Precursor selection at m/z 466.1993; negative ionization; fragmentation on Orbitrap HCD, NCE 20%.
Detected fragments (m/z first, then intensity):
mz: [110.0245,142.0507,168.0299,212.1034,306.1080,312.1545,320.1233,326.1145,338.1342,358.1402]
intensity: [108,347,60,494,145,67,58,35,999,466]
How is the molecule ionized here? [M-H]-
Assigned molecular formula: C22H30FN3O7
Putative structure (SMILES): COC(=O)CC(NC(=O)C(C)NC(=O)C(NC(=O)OCc1ccccc1)C(C)C)C(=O)CF
